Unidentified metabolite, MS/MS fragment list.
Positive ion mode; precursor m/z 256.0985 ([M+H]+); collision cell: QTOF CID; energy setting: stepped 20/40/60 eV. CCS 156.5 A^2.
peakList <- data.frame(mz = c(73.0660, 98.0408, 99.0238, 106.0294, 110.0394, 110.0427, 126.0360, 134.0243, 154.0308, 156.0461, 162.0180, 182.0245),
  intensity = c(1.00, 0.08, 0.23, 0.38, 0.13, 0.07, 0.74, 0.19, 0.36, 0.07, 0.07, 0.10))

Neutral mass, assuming [M+H]+: 256.0985 - 1.0073 = 255.0912 Da.
formula_candidates=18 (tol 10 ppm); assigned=C12H14FNO4; error=+2.1 ppm; rdbe=6
With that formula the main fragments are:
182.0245 C8H5FNO3+, loss of C4H10O
162.0180 C8H4NO3+, loss of C4H11FO
156.0461 C7H7FNO2+, loss of C5H8O2
154.0308 C7H5FNO2+, loss of C5H10O2
126.0360 C6H5FNO+, loss of C6H10O3
110.0394 C6H5FN+, loss of C6H10O4
73.0660 C4H9O+, loss of C8H6FNO3
The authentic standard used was 3-fluoro-4-(2-methoxybutanamido)benzoic acid, C12H14FNO4, SMILES CCC(OC)C(=O)Nc1ccc(C(=O)O)cc1F.
